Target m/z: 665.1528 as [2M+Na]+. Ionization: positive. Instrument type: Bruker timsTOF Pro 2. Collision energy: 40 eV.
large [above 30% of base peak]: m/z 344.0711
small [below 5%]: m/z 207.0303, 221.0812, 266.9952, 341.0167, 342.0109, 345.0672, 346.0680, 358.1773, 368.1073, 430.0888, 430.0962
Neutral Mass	321.0813
Formula	C16H13F2NO4
Rdbe	10
Smiles	O=C(COc1ccc(F)cc1F)NCc1ccc2c(c1)OCO2
Name	N-[(1,3-dioxaindan-5-yl)methyl]-2-(2,4-difluorophenoxy)acetamide
